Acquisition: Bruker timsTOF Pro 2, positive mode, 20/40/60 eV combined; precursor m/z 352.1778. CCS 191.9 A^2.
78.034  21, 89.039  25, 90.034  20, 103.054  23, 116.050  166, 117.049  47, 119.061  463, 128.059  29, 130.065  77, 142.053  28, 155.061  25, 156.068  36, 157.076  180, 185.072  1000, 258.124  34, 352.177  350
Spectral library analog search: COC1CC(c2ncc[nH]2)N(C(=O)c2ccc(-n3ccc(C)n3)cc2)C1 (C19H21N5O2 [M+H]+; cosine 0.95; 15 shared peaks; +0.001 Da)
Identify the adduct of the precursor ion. [M+H]+
Composition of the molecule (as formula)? C19H21N5O2
Identify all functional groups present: amide, methoxy, benzene ring, pyrrolidine, imidazole, pyrazole
Structure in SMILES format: COC1CC(c2ncc[nH]2)N(C(=O)c2ccc(-n3nccc3C)cc2)C1
